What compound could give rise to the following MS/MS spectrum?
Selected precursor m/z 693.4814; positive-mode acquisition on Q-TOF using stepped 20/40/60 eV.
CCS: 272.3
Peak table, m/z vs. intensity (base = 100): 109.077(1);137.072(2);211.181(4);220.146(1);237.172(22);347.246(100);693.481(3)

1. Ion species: [2M+H]+
2. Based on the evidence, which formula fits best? C19H30N4O2
3. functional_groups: amide; piperidine; pyrazole
4. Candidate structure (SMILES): C1CCCC(C(=O)NC2CCN(C(=O)Cc3c(C)n[nH]c3C)CC2)C1
